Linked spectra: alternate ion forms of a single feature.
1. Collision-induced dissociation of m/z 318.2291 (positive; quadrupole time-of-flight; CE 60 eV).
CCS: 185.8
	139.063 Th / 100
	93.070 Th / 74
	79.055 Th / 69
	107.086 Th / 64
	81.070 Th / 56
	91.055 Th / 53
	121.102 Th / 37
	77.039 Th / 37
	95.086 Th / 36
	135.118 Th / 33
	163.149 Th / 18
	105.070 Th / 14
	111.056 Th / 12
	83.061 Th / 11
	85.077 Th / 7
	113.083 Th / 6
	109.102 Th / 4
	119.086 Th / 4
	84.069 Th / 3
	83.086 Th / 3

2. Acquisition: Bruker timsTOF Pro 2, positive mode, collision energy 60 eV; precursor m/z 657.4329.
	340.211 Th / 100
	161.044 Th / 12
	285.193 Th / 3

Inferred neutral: 317.2218 from 318.2291 as [M+H]+, 317.2218 from 657.4329 as [2M+Na]+
formula	C17H27N5O
fragments	from the [2M+Na]+ precursor, 340.211 C17H27N5NaO+, 161.044 C5H6N4NaO+
smiles	Cc1c(NC(=O)NC(C)C23CC4CC(CC(C4)C2)C3)nnn1C
